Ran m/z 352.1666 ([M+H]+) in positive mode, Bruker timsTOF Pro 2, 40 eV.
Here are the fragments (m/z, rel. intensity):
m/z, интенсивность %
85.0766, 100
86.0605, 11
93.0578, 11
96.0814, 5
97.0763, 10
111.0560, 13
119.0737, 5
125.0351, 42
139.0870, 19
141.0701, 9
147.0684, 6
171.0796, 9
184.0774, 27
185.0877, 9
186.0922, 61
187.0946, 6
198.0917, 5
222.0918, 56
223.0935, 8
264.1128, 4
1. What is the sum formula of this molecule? C20H21N3O3
2. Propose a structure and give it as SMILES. CCCc1noc(CCC(=O)Nc2ccc(Oc3ccccc3)cc2)n1
